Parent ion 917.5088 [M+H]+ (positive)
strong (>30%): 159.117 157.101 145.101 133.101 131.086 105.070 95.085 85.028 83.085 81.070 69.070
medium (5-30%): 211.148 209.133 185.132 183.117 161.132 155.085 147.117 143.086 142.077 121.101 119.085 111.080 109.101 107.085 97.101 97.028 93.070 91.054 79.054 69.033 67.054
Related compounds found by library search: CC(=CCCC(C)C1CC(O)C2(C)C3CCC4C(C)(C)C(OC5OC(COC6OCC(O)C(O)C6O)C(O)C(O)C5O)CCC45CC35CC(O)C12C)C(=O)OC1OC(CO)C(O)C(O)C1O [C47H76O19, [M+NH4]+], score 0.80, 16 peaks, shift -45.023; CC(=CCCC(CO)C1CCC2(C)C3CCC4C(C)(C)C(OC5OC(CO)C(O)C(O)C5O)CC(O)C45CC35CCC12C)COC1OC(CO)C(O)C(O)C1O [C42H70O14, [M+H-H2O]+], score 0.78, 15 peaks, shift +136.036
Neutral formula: C46H76O18
Assign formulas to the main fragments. 97.028 C5H5O2+; 85.028 C4H5O2+; 83.085 C6H11+; 81.070 C6H9+; 69.070 C5H9+
What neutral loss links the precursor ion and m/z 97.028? C41H72O16
What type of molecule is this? Steroids and steroid derivatives / Steroidal glycosides
Tentative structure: C1(O)C(CO)OC(OC(CC(C)=C(C)C)C(C)C2CCC3C4CC=C5CC(OC6OC(COC7OC(CO)C(O)C(O)C7O)C(O)C(O)C6O)CC(O)C5(C)C4CCC23C)C(O)C1O
Any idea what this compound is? challenge-130
Which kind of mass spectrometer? Orbitrap ID-X
CE: NCE 60
